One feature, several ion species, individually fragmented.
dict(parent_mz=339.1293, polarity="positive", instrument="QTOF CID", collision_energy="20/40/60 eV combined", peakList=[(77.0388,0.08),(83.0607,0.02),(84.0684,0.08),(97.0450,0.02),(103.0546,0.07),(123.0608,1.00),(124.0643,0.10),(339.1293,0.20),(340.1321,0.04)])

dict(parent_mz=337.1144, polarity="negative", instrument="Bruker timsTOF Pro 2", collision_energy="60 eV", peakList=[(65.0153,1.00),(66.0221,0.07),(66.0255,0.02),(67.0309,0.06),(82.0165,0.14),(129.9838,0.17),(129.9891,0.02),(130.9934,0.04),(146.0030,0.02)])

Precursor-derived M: 338.1220 from 339.1293 as [M+H]+; 338.1217 from 337.1144 as [M-H]-.
Composition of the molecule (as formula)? C15H19FN4O2S. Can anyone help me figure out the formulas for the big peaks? from the [M+H]+ precursor, 123.0608 C8H8F+; 103.0546 C8H7+; 84.0684 C4H8N2+; 77.0388 C6H5+. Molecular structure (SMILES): Cc1cc(CN2CCN(S(=O)(=O)c3cc[nH]n3)CC2)ccc1F.
